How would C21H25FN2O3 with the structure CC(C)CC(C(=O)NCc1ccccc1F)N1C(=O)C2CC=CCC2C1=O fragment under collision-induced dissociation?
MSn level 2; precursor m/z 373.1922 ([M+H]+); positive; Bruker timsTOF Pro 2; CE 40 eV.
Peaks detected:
79.0544, 6 C6H7+ / 81.0703, 15 C6H9+ / 109.0452, 11 C7H6F+ / 152.0711, 100 C8H10NO2+ / 164.0710, 15 C9H10NO2+ / 178.0872, 8 / 220.1344, 14
